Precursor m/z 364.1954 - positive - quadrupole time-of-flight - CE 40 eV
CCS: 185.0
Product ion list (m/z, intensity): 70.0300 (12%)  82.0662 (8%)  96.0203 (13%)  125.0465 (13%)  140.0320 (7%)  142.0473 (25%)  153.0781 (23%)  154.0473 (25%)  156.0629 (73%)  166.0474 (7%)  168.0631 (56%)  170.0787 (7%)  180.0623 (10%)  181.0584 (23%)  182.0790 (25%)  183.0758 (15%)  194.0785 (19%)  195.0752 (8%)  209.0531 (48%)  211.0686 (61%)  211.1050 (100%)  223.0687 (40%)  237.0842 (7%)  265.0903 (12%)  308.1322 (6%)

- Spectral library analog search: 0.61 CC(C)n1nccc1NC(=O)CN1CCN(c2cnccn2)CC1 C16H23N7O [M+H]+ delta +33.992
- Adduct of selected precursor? [M+H]+
- Neutral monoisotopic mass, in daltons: 363.1871
- Which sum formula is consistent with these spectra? C18H23F2N5O
- Detected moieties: amide, aniline nitrogen, benzene ring, aryl fluoride
- What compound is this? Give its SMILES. Fc1ccc(N2CCCN(C(=O)c3cn(C(C)(C)C)nn3)CC2)cc1F
